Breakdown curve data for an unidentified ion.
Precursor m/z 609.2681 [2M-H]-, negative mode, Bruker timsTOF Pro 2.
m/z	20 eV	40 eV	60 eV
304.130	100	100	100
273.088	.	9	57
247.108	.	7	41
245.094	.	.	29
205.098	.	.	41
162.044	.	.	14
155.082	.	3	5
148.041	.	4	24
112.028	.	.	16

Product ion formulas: 304.130 C15H18N3O4-; 273.088 C14H13N2O4-; 247.108 C13H15N2O3-; 245.094 C13H13N2O3-; 205.098 C11H13N2O2-; 148.041 C8H6NO2-
Provide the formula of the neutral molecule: C15H19N3O4
Output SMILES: c12cc(C(=O)N(CCC)CC(=O)NC)ccc1OCC(=O)N2
Structure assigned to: N-methyl-2-[1-(3-oxo-3,4-dihydro-2H-1,4-benzoxazin-6-yl)-N-propylformamido]acetamide
